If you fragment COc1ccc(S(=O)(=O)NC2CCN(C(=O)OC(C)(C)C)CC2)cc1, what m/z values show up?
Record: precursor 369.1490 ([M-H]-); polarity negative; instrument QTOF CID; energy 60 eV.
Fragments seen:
(63.962 10)
(92.027 52)
(106.042 79)
(107.038 89)
(108.022 100)
(119.050 93)
(146.061 57)
(155.988 54)
(155.993 11)
(170.998 32)
(171.003 17)
(186.023 30)
(190.112 9)
(210.021 12)
(212.038 5)
(253.061 11)
(253.068 15)
(254.069 7)
(269.095 23)
(269.099 5)
CCS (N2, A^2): 198.0
